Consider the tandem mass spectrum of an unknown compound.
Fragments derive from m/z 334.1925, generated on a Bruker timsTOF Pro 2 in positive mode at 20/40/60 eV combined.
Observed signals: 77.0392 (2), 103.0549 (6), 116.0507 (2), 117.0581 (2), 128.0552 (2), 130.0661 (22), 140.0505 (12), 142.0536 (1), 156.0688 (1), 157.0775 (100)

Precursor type [M+H]+; M(neutral) = 334.1925 - 1.0073 = 333.1852 Da.
Mass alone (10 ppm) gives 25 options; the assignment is C21H23N3O, error +3.3 ppm, RDBE 12.
So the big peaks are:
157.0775 C10H9N2+, loss of C11H15NO
140.0505 C10H6N+, loss of C11H18N2O
130.0661 C9H8N+, loss of C12H16N2O
103.0549 C8H7+, loss of C13H17N3O
Verdict: c1ccc(-c2n[nH]cc2CNCC2CCOC2c2ccccc2)cc1 (formula C21H23N3O).
